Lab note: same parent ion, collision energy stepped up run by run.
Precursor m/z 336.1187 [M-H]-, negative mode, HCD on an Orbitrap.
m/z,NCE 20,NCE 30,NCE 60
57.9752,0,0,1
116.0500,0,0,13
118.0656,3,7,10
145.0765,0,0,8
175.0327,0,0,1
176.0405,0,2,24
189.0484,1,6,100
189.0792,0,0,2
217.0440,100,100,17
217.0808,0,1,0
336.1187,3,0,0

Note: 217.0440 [C11H9N2OS-] is the top peak at low CE, replaced by 189.0484 [C10H9N2S-] once the energy is high.
Assign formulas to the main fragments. 217.0440 C11H9N2OS-, 189.0484 C10H9N2S-, 176.0405 C9H8N2S-, 118.0656 C8H8N-, 116.0500 C8H6N-. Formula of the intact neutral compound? C19H19N3OS. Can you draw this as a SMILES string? Cc1cc2nc(SCC(=O)N3CCc4ccccc43)[nH]c2cc1C. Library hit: 2-(2,3-dihydro-1H-indol-1-yl)-2-oxoethyl 5,6-dimethyl-1H-benzimidazol-2-yl sulfide.
